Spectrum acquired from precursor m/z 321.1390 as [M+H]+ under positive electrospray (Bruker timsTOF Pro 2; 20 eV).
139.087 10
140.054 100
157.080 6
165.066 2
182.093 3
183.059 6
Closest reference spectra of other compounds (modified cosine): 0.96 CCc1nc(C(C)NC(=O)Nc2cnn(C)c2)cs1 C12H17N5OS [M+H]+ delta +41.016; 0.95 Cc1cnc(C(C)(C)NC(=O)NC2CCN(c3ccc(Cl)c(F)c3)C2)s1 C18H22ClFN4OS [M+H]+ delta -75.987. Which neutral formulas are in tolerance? C10H15F3N8O (-1.2 ppm), C23H16N2 (+1.2 ppm), C15H20N4O2S (+3.2 ppm), C14H22ClFN2O3 (+4.5 ppm), C14H24O6S (+7.4 ppm); 48 CHNOPSFCl formulas within 10 ppm. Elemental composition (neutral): C15H20N4O2S. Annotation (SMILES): COc1ncc(C)cc1NC(=O)NC(C)(C)c1nc(C)cs1.
